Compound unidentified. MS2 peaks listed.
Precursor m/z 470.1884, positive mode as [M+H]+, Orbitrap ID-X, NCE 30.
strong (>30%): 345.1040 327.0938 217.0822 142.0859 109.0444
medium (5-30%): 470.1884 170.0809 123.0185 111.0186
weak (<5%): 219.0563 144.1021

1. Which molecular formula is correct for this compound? C25H25F2N3O4
2. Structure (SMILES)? O(C)C(=O)C1CCN(C(=O)c2cn(Cc3cccc(F)c3)nc2OCc2cccc(F)c2)CC1
